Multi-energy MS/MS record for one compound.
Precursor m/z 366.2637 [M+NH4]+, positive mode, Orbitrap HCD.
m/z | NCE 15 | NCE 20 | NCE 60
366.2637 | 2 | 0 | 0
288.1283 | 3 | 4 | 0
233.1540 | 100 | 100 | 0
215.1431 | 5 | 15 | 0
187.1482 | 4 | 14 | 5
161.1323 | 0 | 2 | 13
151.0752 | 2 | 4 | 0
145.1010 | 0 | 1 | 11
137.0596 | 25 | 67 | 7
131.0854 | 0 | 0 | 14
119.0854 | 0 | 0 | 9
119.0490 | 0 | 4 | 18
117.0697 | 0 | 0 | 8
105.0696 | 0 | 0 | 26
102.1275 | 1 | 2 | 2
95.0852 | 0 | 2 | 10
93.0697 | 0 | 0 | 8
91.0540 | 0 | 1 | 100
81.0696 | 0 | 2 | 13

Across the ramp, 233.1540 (C15H21O2+) is the base peak at the low end and 91.0540 (C7H7+) at the high end.
1. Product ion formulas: 233.1540 C15H21O2+, 215.1431 C15H19O+, 187.1482 C14H19+, 161.1323 C12H17+, 145.1010 C11H13+, 137.0596 C8H9O2+, 131.0854 C10H11+, 119.0490 C8H7O+
2. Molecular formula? C21H32O4
3. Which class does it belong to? Lipids and lipid-like molecules > Prenol lipids > Sesquiterpenoids
4. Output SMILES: C=C(C(=O)O)C1CC(OC(=O)CC(C)CC)C2(C)CCCC(=C)C2C1
